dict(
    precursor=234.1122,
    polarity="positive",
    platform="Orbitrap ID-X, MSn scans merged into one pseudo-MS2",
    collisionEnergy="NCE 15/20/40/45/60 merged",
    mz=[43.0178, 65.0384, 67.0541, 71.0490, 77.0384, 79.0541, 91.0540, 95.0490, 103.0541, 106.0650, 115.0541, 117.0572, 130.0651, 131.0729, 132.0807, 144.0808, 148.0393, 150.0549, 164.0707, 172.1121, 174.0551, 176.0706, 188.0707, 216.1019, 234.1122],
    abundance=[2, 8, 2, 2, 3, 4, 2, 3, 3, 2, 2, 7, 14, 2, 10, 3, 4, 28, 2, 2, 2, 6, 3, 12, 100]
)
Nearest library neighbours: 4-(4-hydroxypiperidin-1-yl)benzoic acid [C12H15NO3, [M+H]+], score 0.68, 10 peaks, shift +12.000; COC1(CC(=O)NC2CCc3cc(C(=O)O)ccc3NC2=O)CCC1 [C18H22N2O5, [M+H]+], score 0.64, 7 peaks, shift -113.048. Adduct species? [M+H]+. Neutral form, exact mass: 233.1052. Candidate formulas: C13H15NO3 (-1.2 ppm), C7H16N5O2P (+3.3 ppm), C6H15N7OS (-4.1 ppm); 6 CHNOPSFCl formulas within 5 ppm. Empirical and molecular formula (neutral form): C13H15NO3. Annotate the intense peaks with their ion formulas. 216.1019 C13H14NO2+, 176.0706 C10H10NO2+, 150.0549 C8H8NO2+, 132.0807 C9H10N+, 130.0651 C9H8N+, 117.0572 C8H7N+, 79.0541 C6H7+, 65.0384 C5H5+. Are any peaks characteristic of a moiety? 77.0384 = phenyl. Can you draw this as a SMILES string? c1(C(=O)O)ccc(N2CC3CCC(C2)O3)cc1.
